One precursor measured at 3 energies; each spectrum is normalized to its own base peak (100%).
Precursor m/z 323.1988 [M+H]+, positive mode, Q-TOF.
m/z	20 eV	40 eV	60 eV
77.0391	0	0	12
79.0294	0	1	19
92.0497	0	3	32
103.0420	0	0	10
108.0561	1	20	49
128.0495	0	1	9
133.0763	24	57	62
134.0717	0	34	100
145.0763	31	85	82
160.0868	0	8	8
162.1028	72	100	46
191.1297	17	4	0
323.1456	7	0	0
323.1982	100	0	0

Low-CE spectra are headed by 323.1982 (C18H23N6+); high-CE spectra are headed by 134.0717 (C7H8N3+).
{"fragments": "191.1297 C10H15N4+, 162.1028 C9H12N3+, 145.0763 C9H9N2+, 134.0717 C7H8N3+, 133.0763 C8H9N2+, 108.0561 C5H6N3+, 92.0497 C6H6N+, 79.0294 C4H3N2+", "formula": "C18H22N6", "smiles": "Cn1c(CNC2CCCN(c3ncccn3)C2)nc2ccccc21"}
